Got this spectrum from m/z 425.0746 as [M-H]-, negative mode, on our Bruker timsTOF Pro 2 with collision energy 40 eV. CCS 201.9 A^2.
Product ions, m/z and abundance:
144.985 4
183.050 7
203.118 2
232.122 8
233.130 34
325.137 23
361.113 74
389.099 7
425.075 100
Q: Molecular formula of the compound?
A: C19H20ClFN2O4S
Q: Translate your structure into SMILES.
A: c1(Cl)ccc(F)cc1S(=O)(=O)Nc1ccc(C(=O)N2CCC(CO)CC2)cc1
